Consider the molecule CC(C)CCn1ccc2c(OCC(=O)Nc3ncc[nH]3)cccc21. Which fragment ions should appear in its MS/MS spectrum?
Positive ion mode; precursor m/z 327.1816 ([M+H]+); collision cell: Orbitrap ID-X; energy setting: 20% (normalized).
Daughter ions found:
# BIG PEAKS (over 30%)
84.0555 [C3H6N3+] 327.1814 [C18H23N4O2+]
# MID-SIZE PEAKS (5 to 30%)
244.1333 [C15H18NO2+] 309.1714 [C18H21N4O+]
# SMALL PEAKS (up to 5%)
124.0505 [C5H6N3O+] 125.0583 [C5H7N3O+] 188.0706 [C11H10NO2+] 216.1385 [C14H18NO+]
